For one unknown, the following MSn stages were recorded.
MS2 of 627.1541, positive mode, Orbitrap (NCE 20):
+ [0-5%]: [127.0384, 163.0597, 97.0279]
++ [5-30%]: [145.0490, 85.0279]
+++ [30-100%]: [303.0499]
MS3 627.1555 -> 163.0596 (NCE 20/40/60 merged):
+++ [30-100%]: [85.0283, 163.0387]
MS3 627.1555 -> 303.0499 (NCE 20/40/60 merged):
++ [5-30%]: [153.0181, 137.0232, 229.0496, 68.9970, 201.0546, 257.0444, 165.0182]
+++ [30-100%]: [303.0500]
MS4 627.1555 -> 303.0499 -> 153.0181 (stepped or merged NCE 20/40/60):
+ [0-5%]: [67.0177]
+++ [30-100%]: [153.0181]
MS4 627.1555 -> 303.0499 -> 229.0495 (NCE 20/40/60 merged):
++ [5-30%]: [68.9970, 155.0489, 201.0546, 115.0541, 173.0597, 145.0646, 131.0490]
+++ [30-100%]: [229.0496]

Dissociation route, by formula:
C27H31O17+ -(C21H20O12)-> C6H11O5+
C27H31O17+ -(C12H20O10)-> C15H11O7+ -(C8H6O3)-> C7H5O4+
Adduct	[M+H]+
Formula	C27H30O17
Smiles	O=c1c(OC2OC(COC3OC(CO)C(O)C(O)C3O)C(O)C(O)C2O)c(-c2ccc(O)c(O)c2)oc2cc(O)cc(O)c12
Name	Quercetin 3-gentiobioside
